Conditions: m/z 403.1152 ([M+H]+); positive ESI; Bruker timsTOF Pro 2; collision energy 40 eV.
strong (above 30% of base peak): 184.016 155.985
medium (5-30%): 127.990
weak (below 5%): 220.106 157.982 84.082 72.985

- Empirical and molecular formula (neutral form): C17H18ClF3N4O2
- Proposed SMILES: CCOc1ncc(C(=O)N2CCCC(n3ccc(C(F)(F)F)n3)C2)cc1Cl
- Substance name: 3-chloro-2-ethoxy-5-{3-[3-(trifluoromethyl)-1H-pyrazol-1-yl]piperidine-1-carbonyl}pyridine
